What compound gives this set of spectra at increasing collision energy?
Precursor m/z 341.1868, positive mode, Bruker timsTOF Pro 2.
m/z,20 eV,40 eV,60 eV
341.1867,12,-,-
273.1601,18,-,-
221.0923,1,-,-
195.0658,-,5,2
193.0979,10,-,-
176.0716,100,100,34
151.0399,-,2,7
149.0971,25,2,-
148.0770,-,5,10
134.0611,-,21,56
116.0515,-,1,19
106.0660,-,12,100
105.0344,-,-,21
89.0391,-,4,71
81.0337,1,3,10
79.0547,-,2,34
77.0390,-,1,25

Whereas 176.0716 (C10H10NO2+) is the most intense fragment under gentle conditions, 106.0660 (C7H8N+) prevails under harsh ones.
{"adduct": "[M+H]+", "formula": "C20H24N2O3", "smiles": "CC(=O)NCc1ccc(C(=O)N2CCC(C)CC2c2ccco2)cc1"}
